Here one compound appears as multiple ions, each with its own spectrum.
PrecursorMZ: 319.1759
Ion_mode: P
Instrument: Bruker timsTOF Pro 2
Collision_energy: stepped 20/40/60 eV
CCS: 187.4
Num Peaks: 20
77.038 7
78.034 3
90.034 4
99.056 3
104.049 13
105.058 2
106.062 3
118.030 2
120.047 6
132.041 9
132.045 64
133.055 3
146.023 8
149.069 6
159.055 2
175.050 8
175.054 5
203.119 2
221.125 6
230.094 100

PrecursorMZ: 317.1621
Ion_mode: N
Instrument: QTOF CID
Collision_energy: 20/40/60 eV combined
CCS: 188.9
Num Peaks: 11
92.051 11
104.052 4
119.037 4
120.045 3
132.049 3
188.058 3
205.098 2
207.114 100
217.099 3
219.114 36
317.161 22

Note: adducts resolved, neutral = 318.1686 from 319.1759 as [M+H]+; 318.1694 from 317.1621 as [M-H]-.
{"formula": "C16H22N4O3", "fragments": "from the [M-H]- precursor, 219.114 C12H15N2O2-; 207.114 C11H15N2O2-; 120.045 C7H6NO-; 104.052 C7H6N-; 92.051 C6H6N-", "smiles": "CCc1nnc(CNc2ccc(C(=O)NC(CC)CO)cc2)o1"}
